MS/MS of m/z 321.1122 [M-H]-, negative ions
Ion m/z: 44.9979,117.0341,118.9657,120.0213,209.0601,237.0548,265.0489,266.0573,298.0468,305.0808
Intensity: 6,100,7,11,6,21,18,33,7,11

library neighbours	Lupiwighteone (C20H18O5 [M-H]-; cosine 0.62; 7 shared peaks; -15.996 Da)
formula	C20H18O4
class	Flavonoids / Flavones
np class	Shikimates and Phenylpropanoids; Flavonoids; Flavones
name	Licoflavone A
smiles	CC(C)=CCc1cc2c(=O)cc(-c3ccc(O)cc3)oc2cc1O
main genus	Glycyrrhiza
instrument	Orbitrap ID-X
collision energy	NCE 60%
